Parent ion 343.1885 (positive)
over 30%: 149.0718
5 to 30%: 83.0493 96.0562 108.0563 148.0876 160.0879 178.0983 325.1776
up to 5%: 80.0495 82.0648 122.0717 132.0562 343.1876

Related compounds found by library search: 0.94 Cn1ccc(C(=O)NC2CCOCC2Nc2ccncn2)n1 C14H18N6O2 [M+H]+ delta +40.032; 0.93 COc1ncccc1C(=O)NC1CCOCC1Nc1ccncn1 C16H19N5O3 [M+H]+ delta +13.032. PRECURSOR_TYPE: [M+H]+. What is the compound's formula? C17H22N6O2. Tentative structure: c1cncnc1NC1COCCC1NC(=O)c1cc(C2CC2)n(C)n1. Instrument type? Bruker timsTOF Pro 2. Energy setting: 40 eV. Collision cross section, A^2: 191.6.
